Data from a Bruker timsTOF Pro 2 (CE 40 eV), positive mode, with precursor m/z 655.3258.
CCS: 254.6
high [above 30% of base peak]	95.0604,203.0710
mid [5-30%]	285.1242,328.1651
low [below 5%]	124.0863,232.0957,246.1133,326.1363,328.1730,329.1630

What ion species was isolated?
[2M+H]+
What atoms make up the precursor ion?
C36H43N6O6+
Which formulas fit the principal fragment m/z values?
328.1651 C18H22N3O3+; 232.0957 C13H14NO3+; 203.0710 C12H11O3+; 124.0863 C6H10N3+; 95.0604 C5H7N2+
Deduce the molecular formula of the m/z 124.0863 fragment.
C6H10N3+
What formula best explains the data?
C18H21N3O3
Compute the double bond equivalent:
10
What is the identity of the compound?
6-ethoxy-N-methyl-N-[(1-methyl-1H-pyrazol-4-yl)methyl]-2H-chromene-3-carboxamide
Translate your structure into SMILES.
CCOc1ccc2c(c1)C=C(C(=O)N(C)Cc1cnn(C)c1)CO2
